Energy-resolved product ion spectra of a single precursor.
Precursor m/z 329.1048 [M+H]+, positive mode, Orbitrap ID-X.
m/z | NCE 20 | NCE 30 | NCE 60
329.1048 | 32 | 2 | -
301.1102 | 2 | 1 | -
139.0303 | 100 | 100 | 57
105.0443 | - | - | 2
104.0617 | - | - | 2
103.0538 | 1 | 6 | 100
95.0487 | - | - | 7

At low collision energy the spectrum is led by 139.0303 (C8H8Cl+); at high energy, 103.0538 (C8H7+) takes over.
Neutral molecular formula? C18H17ClN2O2
Write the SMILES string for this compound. O=C1CC(NCCc2ccccc2Cl)C(=O)N1c1ccccc1
